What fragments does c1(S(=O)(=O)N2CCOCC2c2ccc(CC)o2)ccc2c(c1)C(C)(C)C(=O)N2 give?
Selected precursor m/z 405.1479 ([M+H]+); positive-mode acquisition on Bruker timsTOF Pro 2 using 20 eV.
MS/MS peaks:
267.0803 (100), 224.0381 (79, C10H10NO3S+), 295.0753 (51, C13H15N2O4S+), 181.1102 (19, C10H15NO2+), 139.0762 (18, C8H11O2+), 405.1481 (9, C20H25N2O5S+), 160.0756 (3, C10H10NO+), 176.0715 (3), 164.1077 (2, C10H14NO+), 165.0920 (2, C10H13O2+)
CCS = 203.7
